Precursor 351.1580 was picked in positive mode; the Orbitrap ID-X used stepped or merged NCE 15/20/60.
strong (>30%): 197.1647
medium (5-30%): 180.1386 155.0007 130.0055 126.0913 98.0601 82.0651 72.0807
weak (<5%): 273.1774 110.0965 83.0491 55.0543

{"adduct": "[M+H]+", "fragments": "197.1647 C11H21N2O+; 155.0007 C6H4ClN2O+; 126.0913 C7H12NO+; 82.0651 C5H8N+; 72.0807 C4H10N+", "formula": "C17H23ClN4O2", "rdbe": "8", "groups": "amide, urea, pyridine, piperidine, pyrrolidine, aryl chloride", "smiles": "O=C(CC1CCN(C(=O)Nc2cc(Cl)ccn2)CC1)N1CCCC1"}
